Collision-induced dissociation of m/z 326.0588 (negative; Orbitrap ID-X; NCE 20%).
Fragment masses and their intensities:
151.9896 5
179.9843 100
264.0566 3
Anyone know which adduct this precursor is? [M-H]-
Computed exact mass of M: 327.0662
Candidate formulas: C16H16ClF2NS (+0.2 ppm), C18H14ClNO3 (-0.4 ppm), C10H18ClN3O5S (+1.6 ppm), C16H10FN3O4 (+1.7 ppm); 37 CHNOPSFCl formulas within 5 ppm
What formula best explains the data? C18H14ClNO3
Substructures: lactam, ketone, alcohol, benzene ring, aryl chloride
Structure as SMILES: O=C1c2ccccc2CCC1C1(O)C(=O)Nc2ccc(Cl)cc21
